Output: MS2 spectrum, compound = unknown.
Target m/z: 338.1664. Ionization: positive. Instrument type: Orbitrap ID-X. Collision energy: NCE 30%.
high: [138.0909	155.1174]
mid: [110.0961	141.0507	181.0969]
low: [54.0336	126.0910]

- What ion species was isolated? [M+H]+
- Formula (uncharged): C17H21F2N3O2
- Connectivity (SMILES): c1ccc(C(C)NC(=O)NCc2nc(C(C)(C)C)co2)c(F)c1F
